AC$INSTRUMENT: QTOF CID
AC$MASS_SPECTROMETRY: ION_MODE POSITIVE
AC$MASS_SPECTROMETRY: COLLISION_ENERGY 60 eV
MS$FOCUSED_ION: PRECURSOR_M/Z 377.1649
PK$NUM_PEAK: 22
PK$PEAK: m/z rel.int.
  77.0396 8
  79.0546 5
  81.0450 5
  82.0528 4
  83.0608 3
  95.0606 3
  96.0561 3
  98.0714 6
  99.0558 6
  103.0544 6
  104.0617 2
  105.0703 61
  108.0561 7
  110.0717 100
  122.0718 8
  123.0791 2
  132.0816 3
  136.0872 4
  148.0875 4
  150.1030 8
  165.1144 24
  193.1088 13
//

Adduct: [M+H]+
Formula: C18H24N4O3S
Smiles: Cc1ccccc1CN(C1CCCN(c2ccnn2C)C1=O)S(C)(=O)=O
Name: N-[1-(1-methyl-1H-pyrazol-5-yl)-2-oxopiperidin-3-yl]-N-[(2-methylphenyl)methyl]methanesulfonamide
